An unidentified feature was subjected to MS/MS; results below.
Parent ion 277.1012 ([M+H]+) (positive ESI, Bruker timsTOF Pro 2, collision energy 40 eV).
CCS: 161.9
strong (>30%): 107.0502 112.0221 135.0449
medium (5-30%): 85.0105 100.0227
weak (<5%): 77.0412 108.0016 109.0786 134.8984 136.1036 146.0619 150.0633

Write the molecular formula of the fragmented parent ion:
C14H17N2O2S+
For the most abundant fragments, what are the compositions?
135.0449 C8H7O2+, 112.0221 C5H6NS+, 107.0502 C7H7O+, 100.0227 C4H6NS+
Determine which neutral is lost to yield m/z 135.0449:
C6H10N2S
Formula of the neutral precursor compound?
C14H16N2O2S
Equivalents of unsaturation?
8
Can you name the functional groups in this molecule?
carboxylic acid; tertiary amine; benzene ring; thiazole
2D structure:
Cc1ncsc1CN(C)Cc1ccc(C(=O)O)cc1
